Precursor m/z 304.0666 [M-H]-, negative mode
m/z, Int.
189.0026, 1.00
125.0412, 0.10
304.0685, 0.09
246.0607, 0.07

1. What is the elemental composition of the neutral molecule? C12H16FNO5S
2. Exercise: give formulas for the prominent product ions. 246.0607 C10H13FNO3S-, 189.0026 C7H6FO3S-, 125.0412 C7H6FO-
3. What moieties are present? carboxylic acid; methoxy; sulfonamide; benzene ring; aryl fluoride
4. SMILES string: CCCN(CC(=O)O)S(=O)(=O)c1ccc(OC)c(F)c1
5. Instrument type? Bruker timsTOF Pro 2
6. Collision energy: 20 eV
7. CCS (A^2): 167.5
